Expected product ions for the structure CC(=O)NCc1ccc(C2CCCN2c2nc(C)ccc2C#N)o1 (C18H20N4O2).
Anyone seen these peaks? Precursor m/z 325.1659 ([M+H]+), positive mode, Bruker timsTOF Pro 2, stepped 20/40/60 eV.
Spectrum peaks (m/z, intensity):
# medium (5-30%)
79.054 [C6H7+] 105.070 [C8H9+] 117.045 [C7H5N2+] 146.072 [C8H8N3+] 169.076 [C11H9N2+] 266.129 [C16H16N3O+]
# tall (>30%)
133.065 [C9H9O+] 186.103 [C11H12N3+]
Collision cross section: 171.2
